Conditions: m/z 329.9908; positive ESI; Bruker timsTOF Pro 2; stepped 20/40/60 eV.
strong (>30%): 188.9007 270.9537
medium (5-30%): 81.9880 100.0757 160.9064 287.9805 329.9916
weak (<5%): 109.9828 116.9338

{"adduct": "[M+H]+", "formula": "C11H12BrN3O2S", "groups": "amide, thiophene, aryl bromide", "name": "N-{2-[5-(3-bromothiophen-2-yl)-1,2,4-oxadiazol-3-yl]propan-2-yl}acetamide", "smiles": "CC(=O)NC(C)(C)c1noc(-c2sccc2Br)n1"}
